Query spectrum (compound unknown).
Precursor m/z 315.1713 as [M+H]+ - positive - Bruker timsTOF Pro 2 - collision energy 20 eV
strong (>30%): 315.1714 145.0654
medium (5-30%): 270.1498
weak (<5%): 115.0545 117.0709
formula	C18H22N2O3
smiles	NC(=O)C12CCOCC1CN(C(=O)c1cccc(C3CC3)c1)C2
